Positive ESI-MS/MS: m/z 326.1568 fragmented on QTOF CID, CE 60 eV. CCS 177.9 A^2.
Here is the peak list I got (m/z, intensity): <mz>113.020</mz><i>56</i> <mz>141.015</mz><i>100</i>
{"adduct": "[M+H]+", "neutral_mass": "325.1489", "formula": "C17H21F2NO3", "rdbe": "7", "smiles": "O=C(c1cccc(F)c1F)N1CCC(OC2CCOCC2)CC1"}
